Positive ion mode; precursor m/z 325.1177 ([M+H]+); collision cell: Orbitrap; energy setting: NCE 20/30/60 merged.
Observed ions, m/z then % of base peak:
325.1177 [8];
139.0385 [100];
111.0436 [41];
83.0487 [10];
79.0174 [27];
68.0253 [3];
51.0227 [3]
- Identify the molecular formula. C18H16N2O4
- Which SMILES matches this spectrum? COC(=O)c1ccc(Cn2cnc(-c3ccc(C)cc3)cc2=O)o1
